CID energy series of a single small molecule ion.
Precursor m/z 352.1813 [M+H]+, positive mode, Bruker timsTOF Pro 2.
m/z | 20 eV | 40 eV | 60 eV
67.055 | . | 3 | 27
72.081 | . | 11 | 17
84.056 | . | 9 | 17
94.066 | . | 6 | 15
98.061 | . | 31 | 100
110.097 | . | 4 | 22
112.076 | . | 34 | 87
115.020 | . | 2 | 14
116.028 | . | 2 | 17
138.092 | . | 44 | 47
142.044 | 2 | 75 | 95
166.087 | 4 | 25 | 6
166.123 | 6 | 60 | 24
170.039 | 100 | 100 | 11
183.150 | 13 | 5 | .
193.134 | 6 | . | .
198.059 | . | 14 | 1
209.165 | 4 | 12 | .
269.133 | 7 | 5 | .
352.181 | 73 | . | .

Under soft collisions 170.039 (C6H8N3OS+) leads; under hard collisions 98.061 (C5H8NO+) leads.
- Main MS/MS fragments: 209.165 C12H21N2O+, 198.059 C9H12NO2S+, 183.150 C10H19N2O+, 170.039 C6H8N3OS+, 166.123 C10H16NO+, 166.087 C9H12NO2+, 142.044 C5H8N3S+, 138.092 C8H12NO+
- Formula: C16H25N5O2S
- Resolved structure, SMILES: CC(Sc1nncn1C)C(=O)NC1CCC(C(=O)N2CCCC2)C1
- Proper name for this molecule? 2-[(4-methyl-4H-1,2,4-triazol-3-yl)sulfanyl]-N-[(1S,3R)-3-(pyrrolidine-1-carbonyl)cyclopentyl]propanamide
